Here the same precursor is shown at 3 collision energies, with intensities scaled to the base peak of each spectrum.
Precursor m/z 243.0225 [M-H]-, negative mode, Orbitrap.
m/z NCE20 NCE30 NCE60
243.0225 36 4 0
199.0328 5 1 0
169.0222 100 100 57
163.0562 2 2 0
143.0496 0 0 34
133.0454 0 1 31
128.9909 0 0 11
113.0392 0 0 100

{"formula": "C11H10ClFO3", "smiles": "O=C(O)C1CCOC1c1ccc(Cl)c(F)c1"}
